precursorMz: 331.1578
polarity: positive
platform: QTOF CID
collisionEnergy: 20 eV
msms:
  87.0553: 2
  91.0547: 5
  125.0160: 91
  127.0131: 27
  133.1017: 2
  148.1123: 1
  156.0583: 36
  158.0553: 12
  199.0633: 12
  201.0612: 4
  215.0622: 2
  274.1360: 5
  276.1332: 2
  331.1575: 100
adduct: [M+H]+
neutral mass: 330.1499
precursor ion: C19H24ClN2O+
fragments: 199.0633 C9H12ClN2O+; 156.0583 C8H11ClN+; 125.0160 C7H6Cl+; 91.0547 C7H7+
diagnostic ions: 125.0160 = chlorobenzyl; 91.0547 = benzyl/tropylium
formula: C19H23ClN2O
rdbe: 9
groups: urea; benzene ring; aryl chloride
name: 1-[(4-chlorophenyl)methyl]-1-methyl-3-(4-phenylbutan-2-yl)urea
smiles: C(C)(CCc1ccccc1)NC(=O)N(C)Cc1ccc(Cl)cc1
